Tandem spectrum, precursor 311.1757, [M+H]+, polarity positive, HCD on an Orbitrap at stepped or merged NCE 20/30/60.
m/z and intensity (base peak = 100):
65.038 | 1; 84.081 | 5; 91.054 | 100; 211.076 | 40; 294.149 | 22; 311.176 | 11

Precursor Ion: C19H23N2O2+
Diagnostic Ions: 91.054 = benzyl/tropylium
Formula: C19H22N2O2
Rdbe: 10
Smiles: NC1(CNC(=O)c2ccc(OCc3ccccc3)cc2)CCC1
